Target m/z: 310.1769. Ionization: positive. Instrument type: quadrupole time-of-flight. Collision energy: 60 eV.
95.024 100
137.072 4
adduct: [M+H]+
formula: C15H23N3O4
smiles: O1CCC(CNC(=O)c2ccn(C(C)C)n2)(CC(=O)O)CC1
